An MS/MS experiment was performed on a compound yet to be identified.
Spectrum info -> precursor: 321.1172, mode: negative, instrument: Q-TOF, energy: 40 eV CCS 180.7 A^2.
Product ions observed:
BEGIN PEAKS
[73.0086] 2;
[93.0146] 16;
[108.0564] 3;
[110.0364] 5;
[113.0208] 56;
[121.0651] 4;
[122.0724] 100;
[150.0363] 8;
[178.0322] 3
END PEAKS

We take [M-H]-, so the intact neutral weighs 321.1172 + 1.0073 = 322.1245 Da.
52 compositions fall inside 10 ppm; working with C15H16F2N4O2 (+1.1 ppm; RDBE 9).
Diagnostic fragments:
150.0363 C8H5FNO-, loss of C7H10FN3O
122.0724 C6H8N3-, loss of C9H7F2NO2
113.0208 C6H3F2-, loss of C9H12N4O2
110.0364 C4H4N3O-, loss of C11H11F2NO
93.0146 C6H2F-, loss of C9H13FN4O2
Substructures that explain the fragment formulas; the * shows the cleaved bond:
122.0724 *CCC(*)c1nc(C)n[nH]1
113.0208 *c1cccc(F)c1F
110.0364 *OC(*)c1nc(C)n[nH]1
Assigned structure Cc1n[nH]c(C2CCC(CNC(=O)c3cccc(F)c3F)O2)n1; molecular formula C15H16F2N4O2.
